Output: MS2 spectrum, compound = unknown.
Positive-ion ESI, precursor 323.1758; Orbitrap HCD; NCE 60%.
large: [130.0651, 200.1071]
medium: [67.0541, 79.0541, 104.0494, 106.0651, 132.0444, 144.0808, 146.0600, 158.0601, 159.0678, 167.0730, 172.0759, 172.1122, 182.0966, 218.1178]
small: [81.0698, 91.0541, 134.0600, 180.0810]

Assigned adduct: [M+H]+. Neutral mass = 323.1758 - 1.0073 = 322.1685 Da.
Filtering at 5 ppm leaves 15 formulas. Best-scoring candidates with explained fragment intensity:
C11H24FN6O2P +0.9 ppm, 60%
C20H22N2O2 +1.2 ppm, 100%
C17H23FN2O3 -2.3 ppm, 91%
C10H20F2N8O2 +2.5 ppm, 56%
C15H23ClN6 +3.9 ppm, 69%
On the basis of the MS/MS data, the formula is C20H22N2O2 (+1.2 ppm; 11 rings and double bonds).
Reading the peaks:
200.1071 C13H14NO+, loss of C7H9NO
182.0966 C13H12N+, loss of C7H11NO2
172.1122 C12H14N+, loss of C8H9NO2
158.0601 C10H8NO+, loss of C10H15NO
146.0600 C9H8NO+, loss of C11H15NO
144.0808 C10H10N+, loss of C10H13NO2
132.0444 C8H6NO+, loss of C12H17NO
130.0651 C9H8N+, loss of C11H15NO2
67.0541 C5H7+, loss of C15H16N2O2
Bond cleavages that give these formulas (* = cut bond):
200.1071 *C(=O)c1ccccc1N=C1CCCCC1
172.1122 *c1ccccc1N=C1CCCCC1
67.0541 *CCCCC*
Answer: 2-(cyclohexylideneamino)-N-(2-methoxyphenyl)benzamide; C20H22N2O2; COc1ccccc1NC(=O)c1ccccc1N=C1CCCCC1
